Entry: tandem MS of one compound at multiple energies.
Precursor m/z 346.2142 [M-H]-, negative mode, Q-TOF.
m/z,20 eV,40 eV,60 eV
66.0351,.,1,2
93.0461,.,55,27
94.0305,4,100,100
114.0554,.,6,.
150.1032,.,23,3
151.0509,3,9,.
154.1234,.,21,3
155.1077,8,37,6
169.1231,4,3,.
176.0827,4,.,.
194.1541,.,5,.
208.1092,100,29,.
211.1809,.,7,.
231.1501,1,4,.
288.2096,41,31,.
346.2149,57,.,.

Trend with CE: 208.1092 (C10H14N3O2-) dominant early, 94.0305 (C5H4NO-) dominant late.
Question: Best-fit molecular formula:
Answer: C19H29N3O3
Question: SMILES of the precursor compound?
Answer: CC(CNC(=O)C1CCC(C)(C)CC1)NC(=O)COc1cccnc1
Question: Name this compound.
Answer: N-[(2R)-1-[(4,4-dimethylcyclohexyl)formamido]propan-2-yl]-2-(pyridin-3-yloxy)acetamide
